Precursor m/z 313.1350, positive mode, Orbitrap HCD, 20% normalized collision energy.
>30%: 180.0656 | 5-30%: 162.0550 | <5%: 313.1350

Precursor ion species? [M+H]+. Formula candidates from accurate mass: C18H17FN2O2 (+1.0 ppm), C13H20F4N2S (-2.0 ppm), C15H21ClF4 (+3.0 ppm); 22 CHNOPSFCl formulas within 5 ppm. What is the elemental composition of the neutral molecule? C18H17FN2O2. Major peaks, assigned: 162.0550 C9H8NO2+. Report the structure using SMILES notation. O=C(c1ccc(C2CC2)[nH]c1=O)N1CCCc2cc(F)ccc21.
